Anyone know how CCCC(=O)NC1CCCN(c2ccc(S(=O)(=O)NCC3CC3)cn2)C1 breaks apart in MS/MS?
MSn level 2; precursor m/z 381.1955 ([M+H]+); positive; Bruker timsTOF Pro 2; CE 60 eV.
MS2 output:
| m/z | rel. int. | ion |
|---|---|---|
| 240.081 | 100 |  |
| 160.101 | 74 | C10H12N2+ |
| 212.050 | 62 |  |
| 186.034 | 51 |  |
| 132.073 | 29 |  |
| 131.061 | 19 | C8H7N2+ |
| 175.088 | 18 |  |
| 82.066 | 13 | C5H8N+ |
| 159.092 | 13 | C10H11N2+ |
| 177.103 | 11 |  |
| 106.053 | 10 | C6H6N2+ |
| 198.034 | 8 |  |
| 157.008 | 8 | C5H5N2O2S+ |
| 294.127 | 7 | C14H20N3O2S+ |
| 84.082 | 6 | C5H10N+ |
| 99.092 | 5 | C5H11N2+ |
CCS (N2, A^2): 197.5
